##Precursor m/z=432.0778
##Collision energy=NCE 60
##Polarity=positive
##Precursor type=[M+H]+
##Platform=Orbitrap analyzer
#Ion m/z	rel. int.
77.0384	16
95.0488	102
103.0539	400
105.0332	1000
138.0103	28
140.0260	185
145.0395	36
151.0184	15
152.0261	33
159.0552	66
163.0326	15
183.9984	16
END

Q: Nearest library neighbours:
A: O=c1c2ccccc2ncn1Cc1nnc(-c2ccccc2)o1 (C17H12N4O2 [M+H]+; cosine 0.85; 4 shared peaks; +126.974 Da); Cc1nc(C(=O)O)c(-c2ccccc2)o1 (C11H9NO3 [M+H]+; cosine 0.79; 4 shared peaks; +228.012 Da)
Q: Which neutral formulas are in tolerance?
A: C23H15Cl2N5 (+0.2 ppm), C20H18ClN3O4S (-0.3 ppm), C20H15ClF5NO2 (-1.4 ppm); 145 CHNOPSFCl formulas within 5 ppm
Q: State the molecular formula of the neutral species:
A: C20H18ClN3O4S
Q: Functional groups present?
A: ester, amide, thioether, benzene ring, aryl chloride
Q: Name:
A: ethyl (4-chloro{[(5-phenyl-1,3,4-oxadiazol-2-yl)sulfanyl]acetyl}anilino)acetate
Q: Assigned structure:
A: CCOC(=O)CN(C(=O)CSc1nnc(-c2ccccc2)o1)c1ccc(Cl)cc1
